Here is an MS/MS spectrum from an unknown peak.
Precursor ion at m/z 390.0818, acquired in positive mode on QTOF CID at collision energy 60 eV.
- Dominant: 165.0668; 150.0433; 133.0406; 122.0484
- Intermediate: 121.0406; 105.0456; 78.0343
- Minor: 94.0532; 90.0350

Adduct [M+H]+ -> M = 390.0818 - 1.0073 = 389.0745 Da
Allowing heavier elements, C18H20BrN3O2 fits at +1.6 ppm (RDBE 10).
MS2 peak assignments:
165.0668 C8H9N2O2+, loss of C10H12BrN
150.0433 C7H6N2O2+, loss of C11H15BrN
133.0406 C7H5N2O+, loss of C11H16BrNO
122.0484 C6H6N2O+, loss of C12H15BrNO
121.0406 C6H5N2O+, loss of C12H16BrNO
105.0456 C6H5N2+, loss of C12H16BrNO2
78.0343 C5H4N+, loss of C13H17BrN2O2
Pieces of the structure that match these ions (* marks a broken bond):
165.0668 *C(=O)Nc1ccc(OC)nc1C
133.0406 *C(=O)Nc1ccc(*)nc1C
105.0456 *Nc1ccc(*)nc1C
Pretty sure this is 3-[(2-bromophenyl)methyl]-N-(6-methoxy-2-methylpyridin-3-yl)azetidine-1-carboxamide, C18H20BrN3O2, SMILES COc1ccc(NC(=O)N2CC(Cc3ccccc3Br)C2)c(C)n1.
